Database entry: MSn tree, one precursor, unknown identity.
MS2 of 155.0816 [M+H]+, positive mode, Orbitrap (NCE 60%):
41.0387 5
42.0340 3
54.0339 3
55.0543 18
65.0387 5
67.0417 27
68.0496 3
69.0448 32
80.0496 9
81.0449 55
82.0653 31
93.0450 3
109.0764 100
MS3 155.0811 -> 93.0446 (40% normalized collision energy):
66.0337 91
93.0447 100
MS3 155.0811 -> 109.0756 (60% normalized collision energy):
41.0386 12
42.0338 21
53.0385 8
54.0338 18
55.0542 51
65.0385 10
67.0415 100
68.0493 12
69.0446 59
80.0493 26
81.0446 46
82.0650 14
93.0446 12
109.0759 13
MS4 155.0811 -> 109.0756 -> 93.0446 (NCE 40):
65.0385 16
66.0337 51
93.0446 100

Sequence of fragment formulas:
C7H11N2O2+ -(C2H6O2)-> C5H5N2+
C7H11N2O2+ -(CH2O2)-> C6H9N2+ -(CH4)-> C5H5N2+
Which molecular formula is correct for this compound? C7H10N2O2. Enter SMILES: CC(C)(C(=O)O)c1cnc[nH]1.
